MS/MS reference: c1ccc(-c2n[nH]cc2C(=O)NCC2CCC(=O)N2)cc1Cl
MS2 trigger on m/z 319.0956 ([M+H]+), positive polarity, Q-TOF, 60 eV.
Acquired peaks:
Mass|Abundance|annotation
75.024|6|C6H3+
111.000|71|C6H4Cl+
114.035|15|
114.049|6|
123.001|32|
138.011|10|
142.053|19|C9H6N2+
149.016|25|
150.012|84|
162.012|6|C9H5ClN+
163.991|13|
170.049|14|
178.006|100|
205.017|52|C10H6ClN2O+
